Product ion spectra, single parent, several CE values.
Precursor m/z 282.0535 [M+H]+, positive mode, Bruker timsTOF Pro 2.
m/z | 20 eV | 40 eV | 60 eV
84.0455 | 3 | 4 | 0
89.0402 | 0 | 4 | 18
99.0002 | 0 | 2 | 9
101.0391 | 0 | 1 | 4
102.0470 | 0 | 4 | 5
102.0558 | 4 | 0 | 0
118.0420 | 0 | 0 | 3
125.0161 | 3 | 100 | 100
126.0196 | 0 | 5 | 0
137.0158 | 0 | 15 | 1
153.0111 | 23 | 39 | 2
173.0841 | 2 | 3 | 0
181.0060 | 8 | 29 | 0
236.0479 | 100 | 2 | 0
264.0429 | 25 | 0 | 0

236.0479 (C12H11ClNO2+) rules the low-energy spectrum, and 125.0161 (C7H6Cl+) rules the high-energy one.
{"fragments": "264.0429 C13H11ClNO3+; 236.0479 C12H11ClNO2+; 181.0060 C9H6ClO2+; 153.0111 C8H6ClO+; 137.0158 C8H6Cl+; 125.0161 C7H6Cl+; 89.0402 C7H5+", "formula": "C13H12ClNO4", "smiles": "O=C(NC1(C(=O)O)CC1)C1Cc2cc(Cl)ccc2O1"}
